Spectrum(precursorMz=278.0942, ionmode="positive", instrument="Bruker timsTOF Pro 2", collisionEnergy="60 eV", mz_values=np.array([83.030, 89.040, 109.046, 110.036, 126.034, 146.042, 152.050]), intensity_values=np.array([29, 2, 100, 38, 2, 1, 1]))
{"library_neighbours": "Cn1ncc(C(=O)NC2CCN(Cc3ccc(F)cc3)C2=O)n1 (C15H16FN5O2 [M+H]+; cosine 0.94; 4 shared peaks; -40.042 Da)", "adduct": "[M+H]+", "candidate_formulas": "C13H12FN3O3 (+2.4 ppm), C13H15N3O2S (-5.7 ppm), C13H12F5N (-7.5 ppm), C21H11N (-8.0 ppm), C8H15N5O4S (+8.8 ppm); 33 CHNOPSFCl formulas within 10 ppm", "formula": "C13H12FN3O3", "precursor_ion": "C13H13FN3O3+", "diagnostic_ions": "109.046 = fluorobenzyl", "smiles": "COC(=O)c1n[nH]cc1NC(=O)Cc1cccc(F)c1", "name": "methyl 4-[2-(3-fluorophenyl)acetamido]-1H-pyrazole-3-carboxylate"}
